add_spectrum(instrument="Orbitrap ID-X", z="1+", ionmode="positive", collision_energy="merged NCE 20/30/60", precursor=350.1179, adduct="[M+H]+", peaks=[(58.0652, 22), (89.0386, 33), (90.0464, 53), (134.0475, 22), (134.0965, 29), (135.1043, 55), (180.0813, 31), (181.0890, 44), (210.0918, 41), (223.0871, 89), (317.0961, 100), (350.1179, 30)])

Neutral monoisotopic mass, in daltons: 349.1096. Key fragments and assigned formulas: 317.0961 C16H17N2O3S+, 135.1043 C9H13N+, 134.0965 C9H12N+, 90.0464 C7H6+, 89.0386 C7H5+. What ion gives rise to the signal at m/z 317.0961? C16H17N2O3S+. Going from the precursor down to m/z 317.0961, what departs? H3NO. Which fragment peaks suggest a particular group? 58.0652 = dimethyliminium. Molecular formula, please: C16H19N3O4S. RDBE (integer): 9. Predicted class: Benzenesulfonamides. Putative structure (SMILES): CN(C)Cc1ccc(S(=O)(=O)n2ccc(C=CC(=O)NO)c2)cc1. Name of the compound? Resminostat.
